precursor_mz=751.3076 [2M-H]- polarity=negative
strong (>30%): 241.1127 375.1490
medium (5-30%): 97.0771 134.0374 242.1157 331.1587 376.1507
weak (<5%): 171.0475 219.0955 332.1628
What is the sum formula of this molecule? C18H24N4O3S. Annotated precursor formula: C36H47N8O6S2-. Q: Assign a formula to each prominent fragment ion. 241.1127 C10H17N4OS-; 134.0374 C6H4N3O-. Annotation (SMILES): CC(C)Cn1c(SCc2ccc(C(=O)O)cc2)nnc1N1CCOCC1. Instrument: Bruker timsTOF Pro 2. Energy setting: 60 eV. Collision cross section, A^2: 263.7.
